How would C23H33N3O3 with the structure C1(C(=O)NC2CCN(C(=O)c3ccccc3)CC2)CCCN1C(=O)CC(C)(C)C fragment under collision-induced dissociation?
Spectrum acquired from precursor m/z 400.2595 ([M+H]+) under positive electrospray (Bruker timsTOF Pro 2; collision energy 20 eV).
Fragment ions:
70.066;6 <C4H8N+>,168.139;46 <C10H18NO+>,196.134;100 <C11H18NO2+>,302.187;61 <C17H24N3O2+>,400.261;73 <C23H34N3O3+>
